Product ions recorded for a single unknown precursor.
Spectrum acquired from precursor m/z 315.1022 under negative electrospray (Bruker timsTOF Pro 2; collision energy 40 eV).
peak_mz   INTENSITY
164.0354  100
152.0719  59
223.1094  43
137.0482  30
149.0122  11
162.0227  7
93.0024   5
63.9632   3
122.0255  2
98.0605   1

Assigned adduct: [M-H]-. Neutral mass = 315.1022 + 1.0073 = 316.1095 Da.
Taking C13H20N2O5S from the 63 candidates at 10 ppm (+0.6 ppm error, RDBE 5).
What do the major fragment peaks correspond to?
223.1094 C11H15N2O3-, loss of C2H4O2S
164.0354 C8H6NO3-, loss of C5H13NO2S
162.0227 C5H8NO3S-, loss of C8H11NO2
152.0719 C8H10NO2-, loss of C5H9NO3S
137.0482 C7H7NO2-, loss of C6H12NO3S
Fragmentation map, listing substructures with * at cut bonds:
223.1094 *N(C)CC(=O)Nc1cc(OC)cc(OC)c1
162.0227 *C(=O)CN(C)S(=O)(=O)CC
152.0719 *Nc1cc(OC)cc(OC)c1
Our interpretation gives N-(3,5-dimethoxyphenyl)-2-(N-methylethanesulfonamido)acetamide (C13H20N2O5S): CCS(=O)(=O)N(C)CC(=O)Nc1cc(OC)cc(OC)c1
